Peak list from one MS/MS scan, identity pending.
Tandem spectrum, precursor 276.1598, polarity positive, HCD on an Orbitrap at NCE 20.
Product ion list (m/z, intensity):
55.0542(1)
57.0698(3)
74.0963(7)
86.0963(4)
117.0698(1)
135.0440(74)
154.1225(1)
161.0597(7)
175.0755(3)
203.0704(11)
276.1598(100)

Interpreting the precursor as [M+H]+ gives M = 276.1598 - 1.0073, i.e. 275.1525 Da.
Got 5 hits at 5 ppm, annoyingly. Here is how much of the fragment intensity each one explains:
C9H21N7OS -1.1 ppm, 15%
C16H21NO3 +1.4 ppm, 100%
C14H23F2NS +2.2 ppm, 24%
C13H22FNO4 -2.8 ppm, 15%
C11H22ClN5O +4.5 ppm, 15%
C14H23F2NS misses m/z 135.0440; C16H21NO3 gets it as C8H7O2+.
Going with C16H21NO3 here - most fragments fit it, +1.4 ppm off, RDBE 7.
Main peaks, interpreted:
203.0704 C12H11O3+, loss of C4H11N
161.0597 C10H9O2+, loss of C6H13NO
135.0440 C8H7O2+, loss of C8H15NO; methylenedioxybenzyl or methoxybenzoyl
86.0963 C5H12N+, loss of C11H10O3
74.0963 C4H12N+, loss of C12H10O3
Likely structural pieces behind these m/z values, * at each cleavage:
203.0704 *C(=O)C=CCCc1ccc2c(c1)OCO2
135.0440 *Cc1ccc2c(c1)OCO2
74.0963 *NCC(C)C
Which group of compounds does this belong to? Organoheterocyclic compounds > Benzodioxoles
The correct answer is 4,5-Dihydropiperlonguminine, C16H21NO3, SMILES CC(C)CNC(=O)C=CCCc1ccc2c(c1)OCO2.
